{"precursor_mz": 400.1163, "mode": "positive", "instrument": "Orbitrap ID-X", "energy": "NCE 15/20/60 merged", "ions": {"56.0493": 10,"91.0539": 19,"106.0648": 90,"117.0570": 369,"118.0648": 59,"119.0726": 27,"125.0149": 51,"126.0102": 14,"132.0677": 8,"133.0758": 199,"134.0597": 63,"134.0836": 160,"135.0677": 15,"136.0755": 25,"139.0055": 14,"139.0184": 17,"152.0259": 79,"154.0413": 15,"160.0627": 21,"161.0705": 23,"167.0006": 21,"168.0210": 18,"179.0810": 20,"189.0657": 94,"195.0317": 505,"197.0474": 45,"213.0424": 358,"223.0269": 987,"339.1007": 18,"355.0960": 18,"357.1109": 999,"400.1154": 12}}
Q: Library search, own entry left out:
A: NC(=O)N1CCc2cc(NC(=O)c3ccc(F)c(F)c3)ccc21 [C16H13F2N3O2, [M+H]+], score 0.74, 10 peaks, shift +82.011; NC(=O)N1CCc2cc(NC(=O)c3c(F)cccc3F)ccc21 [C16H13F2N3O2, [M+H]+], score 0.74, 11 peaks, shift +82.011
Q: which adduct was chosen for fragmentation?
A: [M+H]+
Q: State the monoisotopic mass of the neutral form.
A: 399.1098
Q: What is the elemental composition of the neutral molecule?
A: C19H18ClN5O3
Q: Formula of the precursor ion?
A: C19H19ClN5O3+
Q: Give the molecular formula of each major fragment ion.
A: 357.1109 C18H18ClN4O2+, 223.0269 C10H8ClN2O2+, 195.0317 C9H8ClN2O+
Q: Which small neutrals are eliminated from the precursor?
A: CHNO (isocyanic acid) to 357.1109
Q: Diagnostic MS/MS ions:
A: 125.0149 = chlorobenzyl
Q: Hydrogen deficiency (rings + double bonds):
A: 13
Q: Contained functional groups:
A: amide, urea, benzene ring, aryl chloride
Q: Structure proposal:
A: NC(=O)N1CCc2cc(NC(=O)c3cc(N4CCNC4=O)ccc3Cl)ccc21
